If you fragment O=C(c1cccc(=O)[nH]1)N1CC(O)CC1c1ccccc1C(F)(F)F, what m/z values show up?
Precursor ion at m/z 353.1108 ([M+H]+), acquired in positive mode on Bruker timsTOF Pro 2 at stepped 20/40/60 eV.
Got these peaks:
353.1115 31 C17H16F3N2O3+
335.1016 63 C17H14F3N2O2+
315.0949 36
295.0892 20
278.0623 17
275.0820 32
181.0614 56 C8H9N2O3+
177.0516 11
163.0508 31
149.0354 25
122.0245 52
94.0295 100
CCS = 169.3
